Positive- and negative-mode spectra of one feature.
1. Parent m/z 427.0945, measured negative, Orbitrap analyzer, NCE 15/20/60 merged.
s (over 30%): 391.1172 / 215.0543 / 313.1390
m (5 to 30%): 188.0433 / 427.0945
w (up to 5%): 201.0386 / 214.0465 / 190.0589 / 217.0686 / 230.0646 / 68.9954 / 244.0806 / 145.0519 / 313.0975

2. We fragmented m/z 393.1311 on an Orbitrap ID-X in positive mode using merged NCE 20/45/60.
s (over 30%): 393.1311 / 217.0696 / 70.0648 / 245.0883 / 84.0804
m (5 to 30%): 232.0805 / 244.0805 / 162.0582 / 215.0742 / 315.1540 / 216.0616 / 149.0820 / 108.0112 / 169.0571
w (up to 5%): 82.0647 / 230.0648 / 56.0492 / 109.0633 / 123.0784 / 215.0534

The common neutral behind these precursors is 392.1251 from 427.0945 as [M+Cl]-; 392.1238 from 393.1311 as [M+H]+.
{"formula": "C14H19F3N6O2S", "fragments": "from the [M+Cl]- precursor, 391.1172 C14H18F3N6O2S-, 313.1390 C13H16F3N6-", "smiles": "Cc1c(NCC2CCCN2S(C)(=O)=O)nn2c(C(F)(F)F)nnc2c1C"}
